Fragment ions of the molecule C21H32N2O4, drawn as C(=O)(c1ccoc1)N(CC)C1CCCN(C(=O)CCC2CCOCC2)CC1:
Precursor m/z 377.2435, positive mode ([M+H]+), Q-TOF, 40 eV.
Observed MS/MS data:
m/z Intensity ion
238.1781 6.9
237.1596 5.4 C13H21N2O2+
220.1698 5.0 C14H22NO+
140.0711 8.6 C7H10NO2+
98.0966 100.0 C6H12N+
95.0856 12.1 C7H11+
95.0128 15.0 C5H3O2+
81.0700 6.0 C6H9+
CCS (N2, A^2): 185.4
